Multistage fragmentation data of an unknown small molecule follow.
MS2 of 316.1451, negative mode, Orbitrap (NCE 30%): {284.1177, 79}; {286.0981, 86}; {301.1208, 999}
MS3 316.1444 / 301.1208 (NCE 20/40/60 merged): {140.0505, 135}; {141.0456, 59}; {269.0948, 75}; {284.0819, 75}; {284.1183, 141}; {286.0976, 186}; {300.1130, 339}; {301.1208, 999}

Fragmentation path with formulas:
C20H18N3O-, minus CH3 gives C19H15N3O-
ADDUCT: [M-H]-
FORMULA: C20H19N3O
NAME: Obatoclax
SMILES: COc1cc(=C2C=c3ccccc3=N2)[nH]c1=Cc1[nH]c(C)cc1C
